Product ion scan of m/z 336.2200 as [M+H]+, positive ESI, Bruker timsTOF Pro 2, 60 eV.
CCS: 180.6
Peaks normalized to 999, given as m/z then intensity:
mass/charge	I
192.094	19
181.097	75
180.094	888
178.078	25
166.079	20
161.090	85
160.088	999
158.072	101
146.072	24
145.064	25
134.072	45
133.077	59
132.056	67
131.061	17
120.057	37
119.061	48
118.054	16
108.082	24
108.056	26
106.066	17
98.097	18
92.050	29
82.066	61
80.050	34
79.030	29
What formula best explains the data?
C17H26FN5O
Anyone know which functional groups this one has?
amide, tertiary amine, aniline nitrogen, piperidine, pyrrolidine, pyrimidine
Structure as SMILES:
C1C(F)CN(c2ccncn2)C1CN(C)CC(=O)N1CCCCC1
